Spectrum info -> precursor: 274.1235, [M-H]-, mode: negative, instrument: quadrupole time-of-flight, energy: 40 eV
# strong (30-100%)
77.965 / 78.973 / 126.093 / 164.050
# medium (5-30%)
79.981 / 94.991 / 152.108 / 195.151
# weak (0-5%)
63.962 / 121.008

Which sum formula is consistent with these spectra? C11H21N3O3S. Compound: 4-(2-cyclopentylacetyl)piperazine-1-sulfonamide. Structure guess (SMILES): NS(=O)(=O)N1CCN(C(=O)CC2CCCC2)CC1.
